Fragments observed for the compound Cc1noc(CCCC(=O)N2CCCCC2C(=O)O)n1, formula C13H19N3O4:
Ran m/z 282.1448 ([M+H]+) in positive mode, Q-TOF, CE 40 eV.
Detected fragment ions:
84.0809 100
153.0666 99
125.0714 50
130.0867 36
83.0239 19
97.0769 19
68.0499 13
69.0336 10
82.0654 8
96.0447 8
82.0525 7
80.0488 6
97.0295 5
83.0619 4
84.0439 4
96.0691 2
155.0693 2
